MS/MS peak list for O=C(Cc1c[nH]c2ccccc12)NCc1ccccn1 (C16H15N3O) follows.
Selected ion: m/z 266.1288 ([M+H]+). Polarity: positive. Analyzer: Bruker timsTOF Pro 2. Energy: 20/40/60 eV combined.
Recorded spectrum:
TALL: 109.0764 [C6H9N2+] / 130.0654 [C9H8N+]. MEDIUM: 77.0391 [C6H5+] / 92.0499 [C6H6N+] / 103.0546 / 158.0604 [C10H8NO+] / 266.1291 [C16H16N3O+]. SHORT: 128.0503 [C9H6N+] / 248.1188 [C16H14N3+].
